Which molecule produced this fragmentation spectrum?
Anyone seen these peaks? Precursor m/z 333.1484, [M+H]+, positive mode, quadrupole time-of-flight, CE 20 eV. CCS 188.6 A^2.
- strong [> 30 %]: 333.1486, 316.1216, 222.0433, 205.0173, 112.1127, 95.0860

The [M+H]+ assignment implies a neutral mass of 333.1484 - 1.0073 = 332.1411 Da.
58 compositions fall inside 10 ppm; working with C17H21ClN4O (+2.2 ppm; RDBE 9).
Main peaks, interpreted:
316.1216 C17H19ClN3O+, loss of ammonia (H3N)
222.0433 C10H9ClN3O+, loss of C7H13N
205.0173 C10H6ClN2O+, loss of C7H16N2
112.1127 C7H14N+, loss of C10H8ClN3O
95.0860 C7H11+, loss of C10H11ClN4O
What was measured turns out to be NCC1CCC(NC(=O)c2ccn(-c3ccc(Cl)cc3)n2)CC1, i.e. C17H21ClN4O.
